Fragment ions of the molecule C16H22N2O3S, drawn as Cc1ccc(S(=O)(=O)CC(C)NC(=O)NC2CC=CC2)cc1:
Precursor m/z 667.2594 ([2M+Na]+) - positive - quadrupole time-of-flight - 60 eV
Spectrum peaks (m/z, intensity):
m/z|INTENSITY|Annotation
101.070|0.04|C4H9N2O+
167.119|0.33|C9H15N2O+
189.101|0.08|C9H14N2NaO+
262.051|0.15|C11H13NNaO3S+
345.124|1.00|C16H22N2NaO3S+
CCS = 262.8
